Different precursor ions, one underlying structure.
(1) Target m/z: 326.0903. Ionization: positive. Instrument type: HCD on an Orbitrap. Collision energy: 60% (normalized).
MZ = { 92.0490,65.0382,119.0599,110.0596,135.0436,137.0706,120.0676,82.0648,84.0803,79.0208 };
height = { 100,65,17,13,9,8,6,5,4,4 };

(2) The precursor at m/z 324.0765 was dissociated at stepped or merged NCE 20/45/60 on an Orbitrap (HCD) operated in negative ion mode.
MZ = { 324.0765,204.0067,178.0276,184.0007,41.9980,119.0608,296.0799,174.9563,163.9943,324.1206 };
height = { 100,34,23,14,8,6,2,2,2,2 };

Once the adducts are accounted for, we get 325.0830 from 326.0903 as [M+H]+, 325.0838 from 324.0765 as [M-H]-.
1. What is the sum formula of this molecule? C15H11F4N3O
2. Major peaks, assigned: from the [M-H]- precursor, 204.0067 C8H2F4NO-; 184.0007 C8HF3NO-; 178.0276 C7H4F4N-; 119.0608 C7H7N2-; 41.9980 CNO-
3. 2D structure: O=C(Nc1ccc(F)c(C(F)(F)F)c1)c1cc(C2CC2)ncn1
